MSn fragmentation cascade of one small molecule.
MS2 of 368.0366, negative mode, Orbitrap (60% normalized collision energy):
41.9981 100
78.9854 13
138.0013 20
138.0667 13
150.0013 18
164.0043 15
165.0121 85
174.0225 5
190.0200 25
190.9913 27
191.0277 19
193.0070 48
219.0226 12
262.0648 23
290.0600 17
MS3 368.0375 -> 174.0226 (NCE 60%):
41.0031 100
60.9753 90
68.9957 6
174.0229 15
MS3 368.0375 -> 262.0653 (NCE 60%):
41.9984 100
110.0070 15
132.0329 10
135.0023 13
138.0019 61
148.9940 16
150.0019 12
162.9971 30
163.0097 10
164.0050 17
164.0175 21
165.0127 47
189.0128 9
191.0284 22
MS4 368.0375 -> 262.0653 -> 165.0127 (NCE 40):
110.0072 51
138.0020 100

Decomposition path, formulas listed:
C14H14N3O5S2- -(C8H6N2O2S)-> C6H8NO3S-
C14H14N3O5S2- -(C2H2O3S)-> C12H12N3O2S- -(C5H7NO)-> C7H5N2OS-
adduct: [M-H]-
formula: C14H15N3O5S2
smiles: CS(=O)(=O)N1CCCC1C(=O)Nc1nc2cc3c(cc2s1)OCO3
